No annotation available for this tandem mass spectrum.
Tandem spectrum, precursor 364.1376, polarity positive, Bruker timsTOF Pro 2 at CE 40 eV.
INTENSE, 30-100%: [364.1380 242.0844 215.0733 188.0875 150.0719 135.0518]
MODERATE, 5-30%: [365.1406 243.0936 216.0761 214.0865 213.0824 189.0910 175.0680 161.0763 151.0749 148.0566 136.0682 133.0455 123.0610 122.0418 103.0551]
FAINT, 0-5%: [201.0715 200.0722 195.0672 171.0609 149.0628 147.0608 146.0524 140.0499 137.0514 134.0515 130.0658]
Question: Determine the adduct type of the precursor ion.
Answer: [M+H]+
Question: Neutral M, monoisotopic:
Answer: 363.1296
Question: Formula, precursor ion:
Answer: C20H16F2N5+
Question: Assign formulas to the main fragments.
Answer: 242.0844 C12H9FN5+, 215.0733 C11H8FN4+, 150.0719 C9H9FN+
Question: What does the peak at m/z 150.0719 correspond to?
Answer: C9H9FN+
Question: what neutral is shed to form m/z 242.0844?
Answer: C8H7F
Question: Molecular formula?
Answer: C20H15F2N5
Question: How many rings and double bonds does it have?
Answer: 15
Question: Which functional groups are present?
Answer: aniline nitrogen; benzene ring; aryl fluoride
Question: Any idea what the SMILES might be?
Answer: n1nc(-c2ccccc2F)n2nc(N3CCc4c(F)cccc4C3)ccc12
